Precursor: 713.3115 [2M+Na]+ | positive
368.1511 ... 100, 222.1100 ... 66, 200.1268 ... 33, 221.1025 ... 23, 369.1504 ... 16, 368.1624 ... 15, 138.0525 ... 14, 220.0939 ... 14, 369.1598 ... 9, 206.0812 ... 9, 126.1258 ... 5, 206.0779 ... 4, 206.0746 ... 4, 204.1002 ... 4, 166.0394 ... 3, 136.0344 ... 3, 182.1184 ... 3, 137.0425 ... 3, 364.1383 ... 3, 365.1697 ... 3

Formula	C16H27NO5S
Fragments	368.1511 C16H27NNaO5S+; 222.1100 C10H17NNaO3+; 138.0525 C5H9NNaO2+
Rdbe	4
Smiles	CC(C)C(C(=O)N1CCC(C(=O)O)C1)S(=O)(=O)C1CCCCC1
Instrument	Bruker timsTOF Pro 2
Collision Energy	60 eV
Ccs	257.4
